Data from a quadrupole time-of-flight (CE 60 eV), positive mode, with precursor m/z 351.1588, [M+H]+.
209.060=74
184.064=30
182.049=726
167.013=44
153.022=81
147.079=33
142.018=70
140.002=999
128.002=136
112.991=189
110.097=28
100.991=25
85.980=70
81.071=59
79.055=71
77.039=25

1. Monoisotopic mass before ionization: 350.1510
2. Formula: C17H23ClN4O2
3. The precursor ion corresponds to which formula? C17H24ClN4O2+
4. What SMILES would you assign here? O=C(c1nc(N2CCCC2)ncc1Cl)N1CCOC2(CCCC2)C1
